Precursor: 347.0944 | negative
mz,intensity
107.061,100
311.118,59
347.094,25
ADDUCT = [M+Cl]-
FORMULA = C13H20N4O3S
PRECURSOR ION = C13H20ClN4O3S-
FRAGMENTS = 311.118 C13H19N4O3S-; 107.061 C6H7N2-
SMILES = Cc1cnccc1NC(=O)NCC1CCN(S(C)(=O)=O)C1
NAME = 3-[(1-methanesulfonylpyrrolidin-3-yl)methyl]-1-(3-methylpyridin-4-yl)urea
INSTRUMENT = Bruker timsTOF Pro 2
COLLISION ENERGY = 20/40/60 eV combined
CCS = 188.5
